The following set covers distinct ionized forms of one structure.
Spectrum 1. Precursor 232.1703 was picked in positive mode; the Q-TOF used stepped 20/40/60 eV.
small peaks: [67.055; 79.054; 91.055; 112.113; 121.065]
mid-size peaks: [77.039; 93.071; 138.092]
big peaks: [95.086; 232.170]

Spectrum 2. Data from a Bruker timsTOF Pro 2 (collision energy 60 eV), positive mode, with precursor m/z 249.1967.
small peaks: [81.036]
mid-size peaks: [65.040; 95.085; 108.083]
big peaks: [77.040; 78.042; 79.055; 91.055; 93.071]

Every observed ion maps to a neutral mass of 248.1896 from 232.1703 as [M+H-NH3]+; 248.1894 from 249.1967 as [M+H]+.
Q: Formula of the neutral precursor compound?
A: C15H24N2O
Q: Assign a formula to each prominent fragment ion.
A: from the [M+H]+ precursor, 95.085 C7H11+; 93.071 C7H9+; 91.055 C7H7+; 79.055 C6H7+; 77.040 C6H5+
Q: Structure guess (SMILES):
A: NC1CC2CC(C(=O)NC3CCC=CCC3)CC12
